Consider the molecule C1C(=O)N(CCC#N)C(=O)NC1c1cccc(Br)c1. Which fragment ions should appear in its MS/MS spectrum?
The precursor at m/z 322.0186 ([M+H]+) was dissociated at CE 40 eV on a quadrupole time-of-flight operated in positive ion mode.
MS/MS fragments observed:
97.039  304,
102.044  381,
130.044  341,
168.968  300,
180.965  527,
182.980  486,
183.977  999,
209.964  381,
236.995  313,
237.000  213
CCS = 165.3
